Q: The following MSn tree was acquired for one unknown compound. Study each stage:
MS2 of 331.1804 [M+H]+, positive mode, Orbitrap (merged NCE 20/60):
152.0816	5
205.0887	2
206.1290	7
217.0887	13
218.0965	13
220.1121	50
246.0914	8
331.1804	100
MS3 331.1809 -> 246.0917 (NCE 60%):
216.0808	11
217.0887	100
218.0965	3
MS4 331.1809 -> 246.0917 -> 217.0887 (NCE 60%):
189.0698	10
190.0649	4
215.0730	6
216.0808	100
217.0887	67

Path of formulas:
C22H23N2O+ -(C5H11N)-> C17H12NO+ -(CHO)-> C16H11N+
{"formula": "C22H22N2O", "name": "(3-methyl-2-phenylquinolin-4-yl)(piperidin-1-yl)methanone", "smiles": "Cc1c(-c2ccccc2)nc2ccccc2c1C(=O)N1CCCCC1"}
